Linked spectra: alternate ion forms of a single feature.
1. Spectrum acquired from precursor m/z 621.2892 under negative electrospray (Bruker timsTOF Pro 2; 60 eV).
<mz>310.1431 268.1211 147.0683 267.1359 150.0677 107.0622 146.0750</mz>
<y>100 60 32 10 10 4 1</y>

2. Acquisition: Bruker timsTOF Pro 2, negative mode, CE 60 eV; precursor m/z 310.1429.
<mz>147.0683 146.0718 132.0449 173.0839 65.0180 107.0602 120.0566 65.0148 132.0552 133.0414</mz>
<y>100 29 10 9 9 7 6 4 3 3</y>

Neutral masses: 311.1482 from 621.2892 as [2M-H]-; 311.1502 from 310.1429 as [M-H]-.
Formula	C15H17N7O
Fragments	from the [M-H]- precursor, 146.0718 C8H8N3-, 132.0449 C8H6NO-, 120.0566 C6H6N3-, 107.0602 C6H7N2-, 65.0148 C3HN2-
Smiles	CCc1nc(C#N)cc(N2CCC(c3cc(O)nc(N)n3)C2)n1
